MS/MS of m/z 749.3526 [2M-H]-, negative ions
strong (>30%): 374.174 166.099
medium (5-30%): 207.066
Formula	C19H25N3O5
Fragments	374.174 C19H24N3O5-, 207.066 C11H11O4-, 166.099 C8H12N3O-
Groups	carboxylic acid, amide, methoxy, benzene ring, pyrazole
Smiles	COc1ccc(C(CC(=O)O)NC(=O)c2cc(C(C)(C)C)n[nH]2)cc1OC
Instrument	Bruker timsTOF Pro 2
Collision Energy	stepped 20/40/60 eV
Ccs	268.9
